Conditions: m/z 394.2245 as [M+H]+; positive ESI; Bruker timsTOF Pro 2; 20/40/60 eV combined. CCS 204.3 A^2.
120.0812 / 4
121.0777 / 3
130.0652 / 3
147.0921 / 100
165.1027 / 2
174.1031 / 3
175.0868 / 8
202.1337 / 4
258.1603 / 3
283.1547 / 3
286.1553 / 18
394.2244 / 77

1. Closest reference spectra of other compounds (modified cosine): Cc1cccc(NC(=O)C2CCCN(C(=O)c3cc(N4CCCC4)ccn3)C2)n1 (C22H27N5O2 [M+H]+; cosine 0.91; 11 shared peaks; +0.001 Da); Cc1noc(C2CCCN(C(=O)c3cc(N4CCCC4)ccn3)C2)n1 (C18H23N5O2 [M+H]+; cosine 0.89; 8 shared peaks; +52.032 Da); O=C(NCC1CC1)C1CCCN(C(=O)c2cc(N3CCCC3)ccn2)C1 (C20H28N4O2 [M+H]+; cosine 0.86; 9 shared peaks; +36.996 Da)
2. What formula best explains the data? C22H27N5O2
3. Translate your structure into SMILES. Cc1ccc(NC(=O)C2CCCN(C(=O)c3cc(N4CCCC4)ccn3)C2)nc1
4. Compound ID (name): N-(5-methylpyridin-2-yl)-1-[4-(pyrrolidin-1-yl)pyridine-2-carbonyl]piperidine-3-carboxamide
